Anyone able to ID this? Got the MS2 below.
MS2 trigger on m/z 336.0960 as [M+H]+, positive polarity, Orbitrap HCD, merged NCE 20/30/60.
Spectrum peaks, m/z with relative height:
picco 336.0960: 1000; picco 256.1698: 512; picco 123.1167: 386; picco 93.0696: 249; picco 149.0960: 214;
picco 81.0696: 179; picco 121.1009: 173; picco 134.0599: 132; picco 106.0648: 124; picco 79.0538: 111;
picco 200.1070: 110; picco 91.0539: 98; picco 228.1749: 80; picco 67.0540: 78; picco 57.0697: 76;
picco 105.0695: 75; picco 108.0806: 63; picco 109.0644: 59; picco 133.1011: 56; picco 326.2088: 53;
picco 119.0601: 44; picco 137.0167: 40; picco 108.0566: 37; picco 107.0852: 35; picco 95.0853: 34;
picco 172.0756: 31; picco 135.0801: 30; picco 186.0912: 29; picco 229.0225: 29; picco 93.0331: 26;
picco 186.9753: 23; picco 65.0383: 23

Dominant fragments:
256.1698 C17H22NO+; 149.0960 C10H13O+; 123.1167 C9H15+; 93.0696 C7H9+; 81.0696 C6H9+
What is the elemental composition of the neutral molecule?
C17H22BrNO
Structure, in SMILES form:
Cc1cccc(NC(=O)C23CCC(C)(C2Br)C3(C)C)c1
